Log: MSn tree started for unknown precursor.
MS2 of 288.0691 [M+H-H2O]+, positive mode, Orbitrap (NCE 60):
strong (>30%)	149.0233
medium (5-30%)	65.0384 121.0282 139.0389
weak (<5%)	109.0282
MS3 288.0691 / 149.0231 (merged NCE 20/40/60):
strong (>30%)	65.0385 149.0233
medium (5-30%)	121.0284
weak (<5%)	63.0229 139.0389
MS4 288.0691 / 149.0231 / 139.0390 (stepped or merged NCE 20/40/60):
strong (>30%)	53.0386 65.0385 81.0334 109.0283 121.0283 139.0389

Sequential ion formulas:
C15H14NO3S+, minus C7H9NS gives C8H5O3+
{"formula": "C15H15NO4S", "smiles": "Cc1ccsc1C(O)CNC(=O)c1ccc2c(c1)OCO2"}
